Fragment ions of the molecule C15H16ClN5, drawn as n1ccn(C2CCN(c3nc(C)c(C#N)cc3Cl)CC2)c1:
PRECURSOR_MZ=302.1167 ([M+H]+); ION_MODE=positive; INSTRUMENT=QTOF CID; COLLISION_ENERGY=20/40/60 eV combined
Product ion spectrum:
115.029  2
117.045  2
123.995  10
144.057  2
151.006  11
170.072  6
180.033  100
206.049  11
234.080  32
302.118  14
Ion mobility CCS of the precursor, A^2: 180.1
